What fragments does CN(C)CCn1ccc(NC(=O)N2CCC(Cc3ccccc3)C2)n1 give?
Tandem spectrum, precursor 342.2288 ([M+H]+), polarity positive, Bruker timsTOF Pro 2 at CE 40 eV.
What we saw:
# M/Z, Int. [%]
70.066, 6
72.081, 100
145.102, 2
162.128, 7
181.109, 9
CCS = 188.9
